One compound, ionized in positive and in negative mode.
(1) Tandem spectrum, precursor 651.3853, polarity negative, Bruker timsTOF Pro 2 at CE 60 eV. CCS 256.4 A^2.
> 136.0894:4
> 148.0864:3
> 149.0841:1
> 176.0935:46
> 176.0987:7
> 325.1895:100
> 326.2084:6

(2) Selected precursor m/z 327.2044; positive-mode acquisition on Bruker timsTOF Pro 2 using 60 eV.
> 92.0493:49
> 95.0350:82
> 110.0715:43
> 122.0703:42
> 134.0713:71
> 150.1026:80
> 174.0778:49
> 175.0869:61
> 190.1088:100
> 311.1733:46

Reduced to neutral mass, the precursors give 326.1963 from 651.3853 as [2M-H]-, 326.1971 from 327.2044 as [M+H]+.
formula	C16H22N8
fragments	from the [M+H]+ precursor, 190.1088 C9H12N5+; 175.0869 C8H9N5+; 174.0778 C8H8N5+; 150.1026 C8H12N3+; 134.0713 C7H8N3+
smiles	Cc1nc(C2CCCN(c3cc(C(C)C)nc4ncnn34)C2)n[nH]1
name	3-(5-methyl-1H-1,2,4-triazol-3-yl)-1-[5-(propan-2-yl)-[1,2,4]triazolo[1,5-a]pyrimidin-7-yl]piperidine
